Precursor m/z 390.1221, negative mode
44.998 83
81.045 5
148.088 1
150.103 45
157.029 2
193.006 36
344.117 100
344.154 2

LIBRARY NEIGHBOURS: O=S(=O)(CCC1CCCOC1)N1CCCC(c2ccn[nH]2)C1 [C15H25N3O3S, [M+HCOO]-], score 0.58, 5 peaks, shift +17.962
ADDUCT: [M+HCOO]-
CANDIDATE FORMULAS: C18H20ClN3O2 (-1.5 ppm), C10H22Cl2FN7O (-2.3 ppm), C14H21FN3O4P (-4.3 ppm); 30 CHNOPSFCl formulas within 5 ppm
FORMULA: C18H20ClN3O2
PRECURSOR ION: C19H21ClN3O4-
SMILES: O=C(Cc1cc(Cl)cc2c1OCC2)N1CCCC(c2ccn[nH]2)C1
INSTRUMENT: Orbitrap ID-X
COLLISION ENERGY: NCE 15/20/60 merged
